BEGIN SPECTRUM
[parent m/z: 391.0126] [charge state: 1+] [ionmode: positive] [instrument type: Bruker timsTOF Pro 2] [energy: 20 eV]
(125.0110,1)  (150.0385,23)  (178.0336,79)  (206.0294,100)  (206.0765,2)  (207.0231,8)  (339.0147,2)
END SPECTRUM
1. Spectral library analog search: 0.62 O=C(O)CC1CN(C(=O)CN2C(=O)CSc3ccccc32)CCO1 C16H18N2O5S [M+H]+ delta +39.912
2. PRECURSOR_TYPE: [M+H]+
3. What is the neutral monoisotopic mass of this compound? 390.0038
4. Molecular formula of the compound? C17H15BrN2O2S
5. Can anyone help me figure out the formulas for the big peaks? 178.0336 C9H8NOS+; 150.0385 C8H8NS+
6. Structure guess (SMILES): Cc1ccc(NC(=O)CN2C(=O)CSc3ccccc32)c(Br)c1
